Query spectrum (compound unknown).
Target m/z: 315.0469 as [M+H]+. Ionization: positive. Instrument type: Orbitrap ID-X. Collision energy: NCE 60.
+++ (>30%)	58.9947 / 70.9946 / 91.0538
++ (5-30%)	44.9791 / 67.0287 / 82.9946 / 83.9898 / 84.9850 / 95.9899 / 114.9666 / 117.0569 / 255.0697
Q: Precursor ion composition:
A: C13H11N6S2+
Q: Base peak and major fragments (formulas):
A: 91.0538 C7H7+, 84.9850 C2HN2S+, 83.9898 C3H2NS+
Q: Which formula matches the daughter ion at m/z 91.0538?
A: C7H7+
Q: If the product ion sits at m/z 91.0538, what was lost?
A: C6H4N6S2
Q: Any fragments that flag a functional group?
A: 91.0538 = benzyl/tropylium
Q: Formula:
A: C13H10N6S2
Q: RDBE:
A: 12
Q: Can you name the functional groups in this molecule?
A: benzene ring
Q: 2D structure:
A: c1ccc(Cc2nnc3sc(-c4snnc4C)nn23)cc1
